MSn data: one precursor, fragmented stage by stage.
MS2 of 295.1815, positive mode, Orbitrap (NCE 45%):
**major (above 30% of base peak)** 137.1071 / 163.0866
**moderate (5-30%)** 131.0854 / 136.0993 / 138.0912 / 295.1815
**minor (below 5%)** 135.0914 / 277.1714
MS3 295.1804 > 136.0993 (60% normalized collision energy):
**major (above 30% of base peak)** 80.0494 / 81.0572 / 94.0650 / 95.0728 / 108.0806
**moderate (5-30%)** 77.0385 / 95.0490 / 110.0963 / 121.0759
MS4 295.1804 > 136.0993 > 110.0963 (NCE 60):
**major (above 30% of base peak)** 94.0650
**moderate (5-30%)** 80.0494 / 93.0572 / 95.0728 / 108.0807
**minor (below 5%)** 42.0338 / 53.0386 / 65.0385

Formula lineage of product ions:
C19H23N2O+ -(C11H11O)-> C8H12N2+ -(CN)-> C7H12N+
1. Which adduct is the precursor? [M+H]+
2. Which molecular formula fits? C19H22N2O
3. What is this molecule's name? rac-(1R,2R)-2-(2-methylphenyl)-N-(2,4,6-trimethylpyridin-3-yl)cyclopropane-1-carboxamide
4. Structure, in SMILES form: Cc1cc(C)c(NC(=O)C2CC2c2ccccc2C)c(C)n1
